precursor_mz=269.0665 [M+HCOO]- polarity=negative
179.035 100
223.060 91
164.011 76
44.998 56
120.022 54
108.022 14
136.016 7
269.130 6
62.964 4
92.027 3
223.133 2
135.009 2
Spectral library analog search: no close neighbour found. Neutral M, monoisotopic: 224.0685. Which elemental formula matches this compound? C11H12O5. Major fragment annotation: 223.060 C11H11O5-; 179.035 C9H7O4-; 164.011 C8H4O4-; 120.022 C7H4O2-; 44.998 CHO2-. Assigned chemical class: Benzopyrans / 2-benzopyrans. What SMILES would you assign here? COc1cc(O)c2c(c1)C(O)C(C)OC2=O. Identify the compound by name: 4,8-dihydroxy-6-methoxy-3-methyl-3,4-dihydro-1h-isochromen-1-one. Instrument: Orbitrap ID-X, MSn scans merged into one pseudo-MS2. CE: stepped or merged NCE 15/20/40/60.
